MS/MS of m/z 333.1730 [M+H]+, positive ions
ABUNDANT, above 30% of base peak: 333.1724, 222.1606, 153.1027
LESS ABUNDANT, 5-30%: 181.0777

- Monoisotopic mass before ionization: 332.1649
- Possible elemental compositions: C10H21FN10S (+0.6 ppm), C17H21FN4O2 (+2.6 ppm), C9H26ClFN8S (-5.0 ppm), C13H27ClF2N2O3 (-6.3 ppm), C10H18F2N10O (+7.3 ppm); 41 CHNOPSFCl formulas within 10 ppm
- Determine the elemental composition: C17H21FN4O2
- Which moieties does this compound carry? amide; tertiary amine; pyridine; pyrrolidine; aryl fluoride
- Propose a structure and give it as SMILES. c1[nH]c(C(=O)N2CCC(Oc3ccnc(CN(C)C)c3)C2)cc1F
- Instrument: Bruker timsTOF Pro 2
- CE: 20 eV
- CCS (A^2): 175.8
